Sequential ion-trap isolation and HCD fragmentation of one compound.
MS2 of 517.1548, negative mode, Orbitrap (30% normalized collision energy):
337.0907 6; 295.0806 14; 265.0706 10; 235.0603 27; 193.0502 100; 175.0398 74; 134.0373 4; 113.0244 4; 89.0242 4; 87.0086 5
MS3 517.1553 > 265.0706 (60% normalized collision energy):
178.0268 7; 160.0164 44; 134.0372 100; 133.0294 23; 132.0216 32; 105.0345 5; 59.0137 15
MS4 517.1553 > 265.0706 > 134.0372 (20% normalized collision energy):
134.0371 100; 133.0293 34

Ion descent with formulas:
C22H29O14- -(C9H16O8)-> C13H13O6- -(C5H7O4)-> C8H6O2-
- How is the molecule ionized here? [M-H]-
- Best-fit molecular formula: C22H30O14
- How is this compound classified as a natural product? Shikimates and Phenylpropanoids > Phenylpropanoids (C6-C3) > Cinnamic acids and derivatives
- Molecular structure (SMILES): COc1cc(C=CC(=O)OCC2OC(OC3(CO)OC(CO)C(O)C3O)C(O)C(O)C2O)ccc1O
- Compound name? Arillatose B
- Organisms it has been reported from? Beta vulgaris
